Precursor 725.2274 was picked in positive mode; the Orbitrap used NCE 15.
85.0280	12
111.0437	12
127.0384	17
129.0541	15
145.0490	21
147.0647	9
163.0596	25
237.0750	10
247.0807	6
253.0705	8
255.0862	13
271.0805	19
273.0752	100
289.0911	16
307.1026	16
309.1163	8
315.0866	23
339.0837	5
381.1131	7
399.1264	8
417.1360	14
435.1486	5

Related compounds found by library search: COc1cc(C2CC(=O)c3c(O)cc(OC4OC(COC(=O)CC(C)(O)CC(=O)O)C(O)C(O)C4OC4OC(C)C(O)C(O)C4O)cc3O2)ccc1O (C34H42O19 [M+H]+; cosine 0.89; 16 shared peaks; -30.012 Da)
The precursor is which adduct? [M+H]+
Q: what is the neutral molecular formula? C33H40O18
Which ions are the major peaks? 315.0866 C17H15O6+, 273.0752 C15H13O5+, 163.0596 C6H11O5+
Can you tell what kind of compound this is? Flavonoid glycosides
From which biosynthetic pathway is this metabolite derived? Shikimates and Phenylpropanoids / Flavonoids
Connectivity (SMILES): CC1OC(OC2C(Oc3cc(O)c4c(c3)OC(c3ccc(O)cc3)CC4=O)OC(COC(=O)CC(C)(O)CC(=O)O)C(O)C2O)C(O)C(O)C1O
What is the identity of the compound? Melitidin
Which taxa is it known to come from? Citrus reticulata, Citrus deliciosa
